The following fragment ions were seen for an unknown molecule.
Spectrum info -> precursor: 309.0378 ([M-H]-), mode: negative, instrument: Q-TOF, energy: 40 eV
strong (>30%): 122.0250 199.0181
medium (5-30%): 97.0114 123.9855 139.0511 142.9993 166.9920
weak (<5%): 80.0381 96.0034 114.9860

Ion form [M-H]-; neutral M computed as 309.0378 + 1.0073 = 310.0451.
10 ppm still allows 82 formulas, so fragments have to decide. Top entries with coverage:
C13H14N2O3S2 +1.6 ppm, 100%
C10H10ClF3N4O2 +2.1 ppm, 100%
C10H15FN2O4S2 -2.1 ppm, 100%
Fragment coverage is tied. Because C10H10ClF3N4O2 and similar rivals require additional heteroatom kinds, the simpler C13H14N2O3S2 is chosen (+1.6 ppm; RDBE 8).
MS2 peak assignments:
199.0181 C7H7N2O3S-, loss of C6H6S
166.9920 C6H3N2O2S-, loss of C7H10OS
142.9993 C6H7S2-, loss of C7H6N2O3
139.0511 C6H7N2O2-, loss of C7H6OS2
123.9855 C5H2NOS-, loss of C8H11NO2S
122.0250 C6H4NO2-, loss of C7H9NOS2
97.0114 C5H5S-, loss of C8H8N2O3S
96.0034 C5H4S-, loss of C8H9N2O3S
80.0381 C4H4N2-, loss of C9H9O3S2
Annotation: COC(=O)c1c(SCCc2cccs2)nc(=O)[nH]c1C, C13H14N2O3S2
